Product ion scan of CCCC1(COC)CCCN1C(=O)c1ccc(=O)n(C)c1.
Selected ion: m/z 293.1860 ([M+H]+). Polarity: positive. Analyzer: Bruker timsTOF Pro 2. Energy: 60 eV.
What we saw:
Dominant (above 30% of base peak): 136.0402 [C7H6NO2+] / 108.0451 [C6H6NO+] / 109.0531 [C6H7NO+] / 95.0136 / 123.0687 [C7H9NO+]. Intermediate (5-30%): 80.0511 [C5H6N+] / 110.0614 [C6H8NO+] / 136.0760 [C8H10NO+] / 138.0560 [C7H8NO2+] / 179.0826 [C9H11N2O2+] / 84.0454 [C4H6NO+] / 112.1127 [C7H14N+] / 164.0583 [C8H8N2O2+] / 81.0585 [C5H7N+] / 153.0664 [C7H9N2O2+] / 165.0652 [C8H9N2O2+].
CCS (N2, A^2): 175.1
